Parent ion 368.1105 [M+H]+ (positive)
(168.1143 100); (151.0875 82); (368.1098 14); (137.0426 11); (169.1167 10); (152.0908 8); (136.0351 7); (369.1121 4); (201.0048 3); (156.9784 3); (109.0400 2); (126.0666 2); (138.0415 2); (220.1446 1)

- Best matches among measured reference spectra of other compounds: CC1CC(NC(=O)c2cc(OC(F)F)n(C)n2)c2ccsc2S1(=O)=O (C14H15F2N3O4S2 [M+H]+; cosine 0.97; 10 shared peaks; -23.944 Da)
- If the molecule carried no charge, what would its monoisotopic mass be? 367.1024
- Formulas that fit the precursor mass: C16H21N3O3S2 (+2.2 ppm), C12H21ClF3NO6 (+6.2 ppm), C11H16ClF6N5 (+9.2 ppm); 114 CHNOPSFCl formulas within 10 ppm
- From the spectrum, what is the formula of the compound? C16H21N3O3S2
- Elucidated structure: Cc1cc(C(=O)NC2CC(C)S(=O)(=O)c3sccc32)nn1C(C)C
- Which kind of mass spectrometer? Bruker timsTOF Pro 2
- Energy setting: 20 eV
- CCS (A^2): 185.3
